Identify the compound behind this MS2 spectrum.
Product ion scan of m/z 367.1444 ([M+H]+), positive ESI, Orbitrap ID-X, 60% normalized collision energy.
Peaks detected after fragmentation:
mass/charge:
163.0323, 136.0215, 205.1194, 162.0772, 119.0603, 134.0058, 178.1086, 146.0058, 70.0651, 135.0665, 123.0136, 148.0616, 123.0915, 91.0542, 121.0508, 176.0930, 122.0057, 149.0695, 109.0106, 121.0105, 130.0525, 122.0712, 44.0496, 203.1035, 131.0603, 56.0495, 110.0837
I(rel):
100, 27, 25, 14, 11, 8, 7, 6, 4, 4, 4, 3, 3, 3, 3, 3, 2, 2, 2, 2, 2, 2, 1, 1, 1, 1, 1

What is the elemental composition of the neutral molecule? C17H18N8S
Best-matching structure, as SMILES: c1csc(-c2[nH]ncc2CN2CCN(c3cnn4cnnc4c3)CC2)c1
Compound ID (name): 1-{[3-(THIOPHEN-2-YL)-1H-PYRAZOL-4-YL]METHYL}-4-{[1,2,4]TRIAZOLO[4,3-B]PYRIDAZIN-7-YL}PIPERAZINE
